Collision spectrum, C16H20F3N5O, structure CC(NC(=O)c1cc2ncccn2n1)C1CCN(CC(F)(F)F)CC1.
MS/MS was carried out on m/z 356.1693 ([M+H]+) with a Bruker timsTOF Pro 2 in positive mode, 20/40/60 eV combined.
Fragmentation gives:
s over 30%: [356.1700 [C16H21F3N5O+]	194.1161 [C9H15F3N+]	146.0357 [C7H4N3O+]]
m 5 to 30%: [138.0531 [C5H7F3N+]	126.0532 [C4H7F3N+]	112.0375 [C3H5F3N+]	110.0217 [C3H3F3N+]]
w up to 5%: [163.0625 [C7H7N4O+]	92.0311 [C3H4F2N+]	118.0406]
